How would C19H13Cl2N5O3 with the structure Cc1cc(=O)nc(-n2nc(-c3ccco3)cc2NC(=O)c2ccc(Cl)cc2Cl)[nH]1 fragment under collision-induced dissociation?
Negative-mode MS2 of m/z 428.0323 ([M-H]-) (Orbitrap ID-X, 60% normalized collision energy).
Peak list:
41.998; 20 <CNO->
107.024; 11
125.035; 100
174.030; 97
282.064; 7 <C13H8N5O3->
284.022; 14
